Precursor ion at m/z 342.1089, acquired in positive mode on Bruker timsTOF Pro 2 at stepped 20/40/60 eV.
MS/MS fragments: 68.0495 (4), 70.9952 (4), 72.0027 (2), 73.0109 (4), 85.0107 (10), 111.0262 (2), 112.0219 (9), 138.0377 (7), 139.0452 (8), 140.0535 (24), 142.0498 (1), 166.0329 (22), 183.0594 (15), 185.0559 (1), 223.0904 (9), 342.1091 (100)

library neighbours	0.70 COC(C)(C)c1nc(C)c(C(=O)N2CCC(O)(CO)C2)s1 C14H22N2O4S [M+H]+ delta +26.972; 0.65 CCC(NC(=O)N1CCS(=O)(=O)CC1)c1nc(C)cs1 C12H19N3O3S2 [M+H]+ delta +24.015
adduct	[M+H]+
neutral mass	341.1010
candidate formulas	C17H15N3O5 (+1.3 ppm), C15H17F2N3O2S (+2.0 ppm), C14H22ClF2NO2S (-3.4 ppm), C10H20FN5O3S2 (+7.2 ppm), C13H16F5N3S (+9.1 ppm); 81 CHNOPSFCl formulas within 10 ppm
formula	C15H17F2N3O2S
smiles	Cc1nc(C2CC2)sc1C(=O)NC(C)(C)c1cc(C(F)F)on1
name	2-cyclopropyl-N-{2-[5-(difluoromethyl)-1,2-oxazol-3-yl]propan-2-yl}-4-methyl-1,3-thiazole-5-carboxamide
